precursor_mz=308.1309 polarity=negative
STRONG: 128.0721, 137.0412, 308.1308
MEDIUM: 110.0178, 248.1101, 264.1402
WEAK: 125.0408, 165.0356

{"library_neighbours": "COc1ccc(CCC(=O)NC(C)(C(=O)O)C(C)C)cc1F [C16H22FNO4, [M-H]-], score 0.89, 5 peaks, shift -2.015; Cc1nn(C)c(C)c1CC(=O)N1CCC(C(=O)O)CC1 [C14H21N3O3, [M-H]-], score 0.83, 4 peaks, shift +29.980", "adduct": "[M-H]-", "candidate_formulas": "C16H20FNO4 (+1.7 ppm), C13H21F2NO5 (-1.9 ppm), C11H21ClFN5O2 (+4.5 ppm), C10H21FN5O3P (+5.1 ppm), C13H24FNO4S (-9.2 ppm); 31 CHNOPSFCl formulas within 10 ppm", "formula": "C16H20FNO4", "smiles": "COc1ccc(CCC(=O)N2CCC(C(=O)O)CC2)cc1F", "instrument": "Bruker timsTOF Pro 2", "collision_energy": "stepped 20/40/60 eV", "ccs": "169.5"}
